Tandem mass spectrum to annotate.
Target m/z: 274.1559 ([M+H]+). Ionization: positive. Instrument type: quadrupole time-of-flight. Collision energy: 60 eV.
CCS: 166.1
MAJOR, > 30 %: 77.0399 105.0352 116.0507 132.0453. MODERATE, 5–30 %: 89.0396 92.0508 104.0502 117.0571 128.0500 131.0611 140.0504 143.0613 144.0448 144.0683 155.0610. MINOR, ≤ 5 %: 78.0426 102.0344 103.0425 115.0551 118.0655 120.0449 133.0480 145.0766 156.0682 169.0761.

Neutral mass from [M+H]+: 274.1559 - 1.0073 = 273.1486 Da.
We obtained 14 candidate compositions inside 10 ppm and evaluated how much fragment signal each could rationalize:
C8H19N9S +0.8 ppm, 53%
C15H19N3O2 +3.3 ppm, 88%
C10H20ClN7 +6.4 ppm, 59%
C8H16FN9O +8.9 ppm, 66%
C10H17F2N7 -10.0 ppm, 49%
On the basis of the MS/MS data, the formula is C15H19N3O2 (+3.3 ppm; 8 rings and double bonds).
Key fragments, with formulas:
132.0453 C8H6NO+, loss of C7H14N2O
116.0507 C8H6N+, loss of C7H14N2O2
105.0352 C7H5O+, loss of C8H15N3O; benzoyl
104.0502 C7H6N+, loss of C8H14N2O2
77.0399 C6H5+, loss of C9H15N3O2; phenyl
Parts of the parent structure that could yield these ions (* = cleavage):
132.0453 *CNc1ccccc1C(*)=O
105.0352 *C(=O)c1ccccc1*
104.0502 *CNc1ccccc1*
77.0399 *c1ccccc1*
These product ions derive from Cc1cc(CNc2ccccc2C(=O)NC(C)C)no1, molecular formula C15H19N3O2.
Be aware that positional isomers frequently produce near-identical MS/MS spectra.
